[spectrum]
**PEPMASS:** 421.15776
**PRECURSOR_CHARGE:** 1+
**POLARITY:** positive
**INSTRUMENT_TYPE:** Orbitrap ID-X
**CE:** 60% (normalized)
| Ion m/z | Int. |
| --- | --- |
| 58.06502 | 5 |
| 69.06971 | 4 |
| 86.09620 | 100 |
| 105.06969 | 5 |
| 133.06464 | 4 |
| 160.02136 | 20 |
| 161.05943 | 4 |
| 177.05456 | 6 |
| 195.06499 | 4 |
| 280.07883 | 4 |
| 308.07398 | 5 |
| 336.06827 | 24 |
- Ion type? [M+H]+
- Possible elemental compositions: C24H24N2O3S (-0.7 ppm), C15H33ClN2O5S2 (-3.5 ppm), C15H24F4N2O7 (-3.5 ppm), C17H35ClFO2PS2 (+3.9 ppm); 91 CHNOPSFCl formulas within 5 ppm
- Give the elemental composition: C24H24N2O3S
- What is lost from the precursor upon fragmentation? C5H11N (piperidine) to 336.06827
- Contained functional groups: phenol; tertiary amine; benzene ring; piperidine; thiazole
- Proposed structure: CCc1cc2c(=O)c(-c3nc4ccccc4s3)coc2c(CN2CCCCC2)c1O
- Assigned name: SZL P1-41
